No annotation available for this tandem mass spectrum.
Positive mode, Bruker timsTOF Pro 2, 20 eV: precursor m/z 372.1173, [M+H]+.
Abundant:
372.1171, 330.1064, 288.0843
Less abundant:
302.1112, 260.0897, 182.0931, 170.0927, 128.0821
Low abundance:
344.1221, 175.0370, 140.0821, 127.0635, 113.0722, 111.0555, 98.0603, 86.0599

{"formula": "C16H16F3N3O4", "smiles": "Cc1nc(C2CN(C(=O)COc3cccc(C(F)(F)F)c3)CCO2)no1"}
